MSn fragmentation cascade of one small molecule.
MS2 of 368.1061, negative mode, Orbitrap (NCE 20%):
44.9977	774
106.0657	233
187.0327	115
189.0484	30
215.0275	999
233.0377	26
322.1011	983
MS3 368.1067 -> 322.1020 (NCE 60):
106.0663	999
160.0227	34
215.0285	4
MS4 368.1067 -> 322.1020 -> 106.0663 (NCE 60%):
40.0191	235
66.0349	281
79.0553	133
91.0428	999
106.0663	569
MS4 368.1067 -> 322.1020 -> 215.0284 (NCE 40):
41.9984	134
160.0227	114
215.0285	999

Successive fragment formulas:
C19H18N3O3S- -(CH2O2)-> C18H16N3OS- -(C11H8N2OS)-> C7H8N-
C19H18N3O3S- -(CH2O2)-> C18H16N3OS- -(C7H9N)-> C11H7N2OS-
State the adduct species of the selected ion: [M+HCOO]-. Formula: C18H17N3OS. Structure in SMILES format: Cc1cccc(NC(=O)NCc2cncc(-c3ccsc3)c2)c1.
